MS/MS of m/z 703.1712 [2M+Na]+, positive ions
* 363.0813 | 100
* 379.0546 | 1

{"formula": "C15H20N2O3S2", "instrument": "Bruker timsTOF Pro 2", "collision_energy": "20 eV", "ccs": "255.3"}
